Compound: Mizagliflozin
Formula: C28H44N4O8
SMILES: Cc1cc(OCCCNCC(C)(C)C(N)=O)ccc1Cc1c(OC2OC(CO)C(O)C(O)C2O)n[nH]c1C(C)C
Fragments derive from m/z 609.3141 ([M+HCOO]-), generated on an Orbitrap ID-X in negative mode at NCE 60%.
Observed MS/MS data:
Strong (> 30 %): 106.0421; 107.0498 [C7H7O-]; 124.0637 [C6H8N2O-]; 125.0715 [C6H9N2O-]; 137.0716 [C7H9N2O-]; 229.0974; 314.1863 [C18H24N3O2-]; 401.2545
